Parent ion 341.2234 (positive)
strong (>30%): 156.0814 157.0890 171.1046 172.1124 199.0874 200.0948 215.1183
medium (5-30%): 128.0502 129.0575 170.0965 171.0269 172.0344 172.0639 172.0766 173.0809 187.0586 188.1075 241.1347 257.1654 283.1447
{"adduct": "[M+H]+", "formula": "C21H28N2O2", "smiles": "CC(C)N(C(=O)c1cc(C(C)C)nc2ccccc12)C1CCOCC1", "instrument": "Bruker timsTOF Pro 2", "collision_energy": "60 eV", "ccs": "188.0"}
